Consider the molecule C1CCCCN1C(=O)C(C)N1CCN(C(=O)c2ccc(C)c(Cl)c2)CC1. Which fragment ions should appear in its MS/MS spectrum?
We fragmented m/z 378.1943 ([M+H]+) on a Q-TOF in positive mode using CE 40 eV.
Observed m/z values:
| Ion m/z | rel_int | assignment |
| :--- | :--- | :--- |
| 153.011 | 100 | C8H6ClO+ |
| 265.111 | 96 | C14H18ClN2O+ |
| 222.069 | 21 | C12H13ClNO+ |
| 196.053 | 13 | C10H11ClNO+ |
| 125.016 | 4 | C7H6Cl+ |
